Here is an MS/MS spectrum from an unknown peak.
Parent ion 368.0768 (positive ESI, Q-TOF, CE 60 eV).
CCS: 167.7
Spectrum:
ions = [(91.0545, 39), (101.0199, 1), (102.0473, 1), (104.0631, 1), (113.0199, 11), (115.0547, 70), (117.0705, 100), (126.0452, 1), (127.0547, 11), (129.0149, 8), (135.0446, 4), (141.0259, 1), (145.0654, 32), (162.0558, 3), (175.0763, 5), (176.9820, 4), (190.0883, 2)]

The [M+H]+ assignment implies a neutral mass of 368.0768 - 1.0073 = 367.0695 Da.
Taking C17H15F2NO4S from the 134 candidates at 10 ppm (+1.5 ppm error, RDBE 10).
So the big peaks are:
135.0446 C8H7O2+, loss of C9H9F2NO2S
127.0547 C10H7+, loss of C7H9F2NO4S
115.0547 C9H7+, loss of C8H9F2NO4S
113.0199 C6H3F2+, loss of C11H13NO4S
91.0545 C7H7+, loss of C10H9F2NO4S; benzyl/tropylium
Suggested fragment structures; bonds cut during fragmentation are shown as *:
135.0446 *C(*)c1ccc2c(c1)OCO2
113.0199 *c1ccc(F)cc1F
Formula C17H15F2NO4S - structure O=S(=O)(c1ccc(F)cc1F)N1CCCC1c1ccc2c(c1)OCO2.
